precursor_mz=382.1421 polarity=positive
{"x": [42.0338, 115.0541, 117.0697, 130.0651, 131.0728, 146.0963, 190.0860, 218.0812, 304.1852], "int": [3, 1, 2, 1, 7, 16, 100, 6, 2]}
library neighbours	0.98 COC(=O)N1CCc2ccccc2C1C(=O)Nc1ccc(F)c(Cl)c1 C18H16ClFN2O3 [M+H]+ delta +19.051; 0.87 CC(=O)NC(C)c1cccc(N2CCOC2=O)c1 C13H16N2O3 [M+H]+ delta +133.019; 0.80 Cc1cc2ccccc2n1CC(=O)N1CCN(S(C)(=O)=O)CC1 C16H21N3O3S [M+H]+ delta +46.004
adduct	[M+H]+
neutral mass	381.1358
formula	C17H23N3O5S
fragments	218.0812 C12H12NO3+, 190.0860 C11H12NO2+, 146.0963 C10H12N+, 131.0728 C9H9N+, 42.0338 C2H4N+
smiles	COC(=O)N1CCc2ccccc2C1C(=O)N1CCN(S(C)(=O)=O)CC1
instrument	Orbitrap ID-X
collision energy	merged NCE 15/20/60
